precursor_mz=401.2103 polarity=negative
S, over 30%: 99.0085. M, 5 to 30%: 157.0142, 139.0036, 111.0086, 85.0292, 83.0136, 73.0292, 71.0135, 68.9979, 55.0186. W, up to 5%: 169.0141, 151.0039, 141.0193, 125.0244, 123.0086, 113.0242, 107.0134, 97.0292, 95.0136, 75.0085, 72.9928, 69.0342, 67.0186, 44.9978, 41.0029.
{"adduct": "[M+Cl]-", "neutral_mass": "366.2406", "formula": "C21H34O5", "instrument": "Orbitrap ID-X", "collision_energy": "NCE 60%"}
